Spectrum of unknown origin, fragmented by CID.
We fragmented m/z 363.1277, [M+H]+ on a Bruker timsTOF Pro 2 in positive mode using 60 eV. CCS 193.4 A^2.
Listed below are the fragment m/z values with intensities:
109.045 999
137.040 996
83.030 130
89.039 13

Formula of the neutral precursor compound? C19H20ClFN2O2
Annotated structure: Cc1cc(C(=O)Nc2ccc(CN3CCOCC3)c(Cl)c2)ccc1F
